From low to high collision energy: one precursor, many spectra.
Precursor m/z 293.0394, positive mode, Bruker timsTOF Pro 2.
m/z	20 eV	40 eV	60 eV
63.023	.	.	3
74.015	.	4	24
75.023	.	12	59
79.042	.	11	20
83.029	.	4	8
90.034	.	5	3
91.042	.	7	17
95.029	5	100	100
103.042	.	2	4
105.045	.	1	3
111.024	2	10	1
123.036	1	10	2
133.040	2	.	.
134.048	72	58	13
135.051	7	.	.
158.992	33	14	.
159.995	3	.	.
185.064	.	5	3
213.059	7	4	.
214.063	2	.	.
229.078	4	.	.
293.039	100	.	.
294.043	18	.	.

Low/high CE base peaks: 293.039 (C13H10FN2O3S+) / 95.029 (C6H4F+).
1. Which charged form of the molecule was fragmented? [M+H]+
2. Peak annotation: 158.992 C6H4FO2S+; 134.048 C7H6N2O+; 95.029 C6H4F+; 91.042 C6H5N+; 75.023 C6H3+; 74.015 C6H2+
3. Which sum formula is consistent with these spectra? C13H9FN2O3S
4. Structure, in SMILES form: c1(NS(=O)(=O)c2ccccc2F)noc2ccccc12
